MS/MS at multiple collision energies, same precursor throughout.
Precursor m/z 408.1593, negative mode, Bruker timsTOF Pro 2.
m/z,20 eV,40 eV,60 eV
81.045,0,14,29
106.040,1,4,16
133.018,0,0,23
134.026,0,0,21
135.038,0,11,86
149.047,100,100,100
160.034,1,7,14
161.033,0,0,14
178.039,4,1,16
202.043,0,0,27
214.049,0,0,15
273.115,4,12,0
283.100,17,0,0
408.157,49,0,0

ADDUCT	[M-H]-
FORMULA	C20H20FN7O2
SMILES	Cn1cc(-c2nc(C3CCCCCN3C(=O)c3cc(F)cc4[nH]cnc34)no2)cn1
